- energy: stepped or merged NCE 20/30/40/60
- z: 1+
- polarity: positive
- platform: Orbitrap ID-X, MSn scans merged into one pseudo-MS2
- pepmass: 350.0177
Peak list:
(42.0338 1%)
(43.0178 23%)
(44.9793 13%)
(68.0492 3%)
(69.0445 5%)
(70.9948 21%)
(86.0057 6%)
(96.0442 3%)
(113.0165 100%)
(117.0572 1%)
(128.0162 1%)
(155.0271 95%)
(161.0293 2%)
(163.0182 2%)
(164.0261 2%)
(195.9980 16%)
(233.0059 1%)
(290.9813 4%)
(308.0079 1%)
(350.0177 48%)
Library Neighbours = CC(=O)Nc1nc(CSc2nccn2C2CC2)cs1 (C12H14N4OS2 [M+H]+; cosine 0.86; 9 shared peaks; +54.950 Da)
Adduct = [M+H]+
Neutral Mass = 349.0110
Candidate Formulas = C14H12N3O2PS2 (-1.2 ppm), C13H8N3O7P (+1.3 ppm), C15H12ClN3OS2 (-1.7 ppm), C17H7ClF3NO2 (-3.8 ppm), C13H13Cl2NO6 (-4.5 ppm); 61 CHNOPSFCl formulas within 5 ppm
Formula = C15H12ClN3OS2
Rdbe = 11
Smiles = CC(=O)Nc1nc(CSc2ccnc3cc(Cl)ccc23)cs1
